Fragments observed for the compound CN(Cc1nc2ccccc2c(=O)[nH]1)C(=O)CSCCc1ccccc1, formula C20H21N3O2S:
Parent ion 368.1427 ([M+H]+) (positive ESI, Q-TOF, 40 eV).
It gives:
ABUNDANT (above 30% of base peak):
147.056 [C8H7N2O+]
LESS ABUNDANT (5-30%):
105.070 [C8H9+],151.058 [C9H11S+],190.098 [C10H12N3O+]
LOW ABUNDANCE (below 5%):
117.070
CCS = 182.2
